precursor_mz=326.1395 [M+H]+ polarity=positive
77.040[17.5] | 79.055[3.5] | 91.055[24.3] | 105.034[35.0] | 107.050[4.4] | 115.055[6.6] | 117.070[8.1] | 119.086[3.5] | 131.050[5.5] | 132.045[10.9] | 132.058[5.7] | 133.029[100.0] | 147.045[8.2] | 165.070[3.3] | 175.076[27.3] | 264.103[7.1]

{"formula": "C19H19NO4", "precursor_ion": "C19H20NO4+", "smiles": "CC1(C)COc2c(C(=O)Nc3cccc(CC(=O)O)c3)cccc21", "instrument": "Bruker timsTOF Pro 2", "collision_energy": "60 eV", "ccs": "180.1"}
